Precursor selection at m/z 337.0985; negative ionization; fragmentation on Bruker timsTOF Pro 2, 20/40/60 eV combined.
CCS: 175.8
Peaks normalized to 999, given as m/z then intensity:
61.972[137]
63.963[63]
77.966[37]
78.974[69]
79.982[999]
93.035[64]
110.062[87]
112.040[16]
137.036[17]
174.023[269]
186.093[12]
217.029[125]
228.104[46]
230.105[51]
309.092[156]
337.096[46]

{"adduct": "[M-H]-", "neutral_mass": "338.1049", "precursor_ion": "C14H17N4O4S-", "neutral_losses": "N2 (nitrogen) to 309.092", "formula": "C14H18N4O4S", "rdbe": "8", "smiles": "C#CCCC1(CCNC(=O)c2c(C)oc(C)c2S(N)(=O)=O)N=N1"}
